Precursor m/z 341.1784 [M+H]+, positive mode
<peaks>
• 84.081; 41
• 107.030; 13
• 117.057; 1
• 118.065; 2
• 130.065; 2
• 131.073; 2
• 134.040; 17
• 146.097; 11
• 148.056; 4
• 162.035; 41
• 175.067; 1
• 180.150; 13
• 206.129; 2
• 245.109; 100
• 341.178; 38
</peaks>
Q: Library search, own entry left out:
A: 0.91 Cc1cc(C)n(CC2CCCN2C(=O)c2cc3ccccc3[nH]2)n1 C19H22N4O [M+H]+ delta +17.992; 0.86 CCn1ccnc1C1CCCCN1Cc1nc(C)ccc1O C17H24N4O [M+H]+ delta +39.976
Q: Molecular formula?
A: C19H21FN4O
Q: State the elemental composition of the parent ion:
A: C19H22FN4O+
Q: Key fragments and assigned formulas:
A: 245.109 C14H14FN2O+; 162.035 C9H5FNO+; 146.097 C10H12N+; 134.040 C8H5FN+; 84.081 C5H10N+
Q: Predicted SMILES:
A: Cc1cc(C)n(CC2CCCN2C(=O)c2cc3cc(F)ccc3[nH]2)n1
Q: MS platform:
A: Bruker timsTOF Pro 2
Q: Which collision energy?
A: 20/40/60 eV combined
Q: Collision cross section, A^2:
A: 184.2
